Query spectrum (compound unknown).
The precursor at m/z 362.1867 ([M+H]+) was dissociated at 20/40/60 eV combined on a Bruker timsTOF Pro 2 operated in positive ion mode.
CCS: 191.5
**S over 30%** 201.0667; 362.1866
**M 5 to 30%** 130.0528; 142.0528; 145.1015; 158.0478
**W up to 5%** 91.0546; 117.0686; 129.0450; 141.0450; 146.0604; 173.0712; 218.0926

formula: C22H23N3O2
smiles: COc1ccc(-n2ccc(C(=O)NCC3(C)Cc4ccccc4C3)n2)cc1
name: 1-(4-methoxyphenyl)-N-[(2-methyl-2,3-dihydro-1H-inden-2-yl)methyl]-1H-pyrazole-3-carboxamide
